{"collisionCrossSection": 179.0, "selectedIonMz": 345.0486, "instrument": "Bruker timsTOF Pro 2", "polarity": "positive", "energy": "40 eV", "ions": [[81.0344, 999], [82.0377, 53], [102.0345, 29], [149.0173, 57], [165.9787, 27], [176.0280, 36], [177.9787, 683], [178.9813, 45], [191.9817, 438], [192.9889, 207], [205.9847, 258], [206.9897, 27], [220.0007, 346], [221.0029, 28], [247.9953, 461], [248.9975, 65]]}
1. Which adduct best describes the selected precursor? [M+H]+
2. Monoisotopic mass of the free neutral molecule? 344.0402
3. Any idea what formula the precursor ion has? C15H13N4O2S2+
4. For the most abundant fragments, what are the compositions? 247.9953 C10H6N3OS2+; 220.0007 C9H6N3S2+; 81.0344 C5H5O+
5. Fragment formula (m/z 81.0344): C5H5O+
6. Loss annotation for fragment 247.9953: C5H7NO
7. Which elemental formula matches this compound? C15H12N4O2S2
8. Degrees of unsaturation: 12
9. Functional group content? amide; thioether; benzene ring; furan; thiazole
10. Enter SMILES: O=C(CSc1nnc2sc3ccccc3n12)NCc1ccco1
